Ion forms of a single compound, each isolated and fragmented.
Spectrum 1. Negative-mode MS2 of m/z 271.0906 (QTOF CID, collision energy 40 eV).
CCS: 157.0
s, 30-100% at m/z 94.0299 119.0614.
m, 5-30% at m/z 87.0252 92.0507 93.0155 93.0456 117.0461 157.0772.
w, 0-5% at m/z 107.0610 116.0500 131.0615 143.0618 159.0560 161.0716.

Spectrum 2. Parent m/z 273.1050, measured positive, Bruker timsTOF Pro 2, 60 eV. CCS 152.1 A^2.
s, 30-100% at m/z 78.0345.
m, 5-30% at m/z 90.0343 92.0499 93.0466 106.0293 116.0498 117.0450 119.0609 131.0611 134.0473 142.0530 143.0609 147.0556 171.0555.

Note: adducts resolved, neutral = 272.0979 from 271.0906 as [M-H]-; 272.0977 from 273.1050 as [M+H]+.
FORMULA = C12H14F2N2O3
FRAGMENTS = from the [M-H]- precursor, 119.0614 C7H7N2-; 117.0461 C7H5N2-; 94.0299 C5H4NO-; 93.0456 C5H5N2-; 87.0252 C4H4FO-
SMILES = CC1(C(F)F)CN(c2ncccc2C(=O)O)CCO1
